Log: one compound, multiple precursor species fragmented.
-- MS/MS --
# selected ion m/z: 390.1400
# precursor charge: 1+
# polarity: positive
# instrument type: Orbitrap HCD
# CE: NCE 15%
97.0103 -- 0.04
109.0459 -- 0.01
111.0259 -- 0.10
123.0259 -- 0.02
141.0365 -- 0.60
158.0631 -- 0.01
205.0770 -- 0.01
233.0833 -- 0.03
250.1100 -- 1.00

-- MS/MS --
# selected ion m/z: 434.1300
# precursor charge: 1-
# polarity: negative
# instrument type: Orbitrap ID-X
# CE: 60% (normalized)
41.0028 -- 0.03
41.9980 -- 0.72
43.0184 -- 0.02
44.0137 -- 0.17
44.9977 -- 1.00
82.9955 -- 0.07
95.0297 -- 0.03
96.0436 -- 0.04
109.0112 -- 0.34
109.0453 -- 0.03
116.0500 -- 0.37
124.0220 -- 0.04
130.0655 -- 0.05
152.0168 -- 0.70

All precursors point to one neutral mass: 389.1327 from 390.1400 as [M+H]+; 389.1318 from 434.1300 as [M+HCOO]-.
formula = C18H20FN5O2S
fragments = from the [M+HCOO]- precursor, 152.0168 C7H6NOS-; 109.0112 C6H5S-; 82.9955 C4H3S-; 44.0137 CH2NO-; 41.9980 CNO-
smiles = Cc1c(NC(=O)NC(CCO)c2cccs2)nnn1Cc1ccccc1F
